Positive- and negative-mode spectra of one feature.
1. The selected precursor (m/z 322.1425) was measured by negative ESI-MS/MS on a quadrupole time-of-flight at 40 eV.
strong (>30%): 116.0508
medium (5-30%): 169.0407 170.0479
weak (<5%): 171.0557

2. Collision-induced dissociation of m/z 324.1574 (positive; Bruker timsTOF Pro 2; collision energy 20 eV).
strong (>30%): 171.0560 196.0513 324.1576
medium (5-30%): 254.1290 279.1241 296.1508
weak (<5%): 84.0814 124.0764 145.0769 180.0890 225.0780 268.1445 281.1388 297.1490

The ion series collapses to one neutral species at 323.1498 from 322.1425 as [M-H]-; 323.1501 from 324.1574 as [M+H]+.
Suggest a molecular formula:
C16H17N7O
What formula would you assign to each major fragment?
from the [M-H]- precursor, 169.0407 C10H5N2O-
Putative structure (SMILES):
O=C(c1ccnn1-c1ccccc1)N1CCCC(c2nnn[nH]2)C1
